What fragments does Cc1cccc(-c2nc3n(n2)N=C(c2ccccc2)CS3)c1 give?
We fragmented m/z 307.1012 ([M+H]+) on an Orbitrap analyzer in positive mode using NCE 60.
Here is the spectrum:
mz,intensity,formula
118.065,100,C8H8N+
117.057,30,C8H7N+
204.059,24,C10H10N3S+
87.001,18,
59.990,11,
58.995,11,
175.032,7,C9H7N2S+
145.076,7,
160.087,6,C9H10N3+
57.987,5,C2H2S+
43.029,4,
91.054,4,C7H7+
104.049,4,C7H6N+
133.076,2,
